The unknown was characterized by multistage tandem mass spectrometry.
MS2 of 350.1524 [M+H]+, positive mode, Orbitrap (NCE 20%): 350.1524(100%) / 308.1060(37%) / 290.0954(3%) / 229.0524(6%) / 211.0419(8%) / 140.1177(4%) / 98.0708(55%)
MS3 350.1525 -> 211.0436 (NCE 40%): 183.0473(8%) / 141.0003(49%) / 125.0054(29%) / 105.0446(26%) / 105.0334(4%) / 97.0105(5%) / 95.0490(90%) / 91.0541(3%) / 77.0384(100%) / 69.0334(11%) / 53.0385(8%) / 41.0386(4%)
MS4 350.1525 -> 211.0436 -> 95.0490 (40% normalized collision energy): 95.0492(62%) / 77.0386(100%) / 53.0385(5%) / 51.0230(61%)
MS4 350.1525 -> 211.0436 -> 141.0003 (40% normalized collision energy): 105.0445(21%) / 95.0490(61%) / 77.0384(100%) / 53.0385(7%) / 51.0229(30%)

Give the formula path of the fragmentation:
C17H24N3O3S+ -(C7H13N3)-> C10H11O3S+ -(C4H6O)-> C6H5O2S+
FORMULA	C17H23N3O3S
SMILES	Cc1cc(NC(=O)CCCS(=O)(=O)c2ccccc2)n(C(C)C)n1
